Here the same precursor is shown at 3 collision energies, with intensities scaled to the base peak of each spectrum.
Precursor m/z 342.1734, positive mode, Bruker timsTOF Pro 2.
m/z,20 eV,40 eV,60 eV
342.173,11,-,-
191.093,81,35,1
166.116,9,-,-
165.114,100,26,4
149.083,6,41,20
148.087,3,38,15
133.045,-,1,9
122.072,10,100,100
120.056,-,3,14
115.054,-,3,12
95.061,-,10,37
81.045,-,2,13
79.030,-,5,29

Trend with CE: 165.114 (C8H13N4+) dominant early, 122.072 (C6H8N3+) dominant late.
ADDUCT	[M+H]+
FRAGMENTS	191.093 C9H11N4O+; 165.114 C8H13N4+; 148.087 C8H10N3+; 122.072 C6H8N3+; 115.054 C9H7+; 95.061 C5H7N2+; 79.030 C4H3N2+
FORMULA	C18H20FN5O
SMILES	O=C(NC1CC1c1ccc(F)cc1)N1CCN(c2cnccn2)CC1
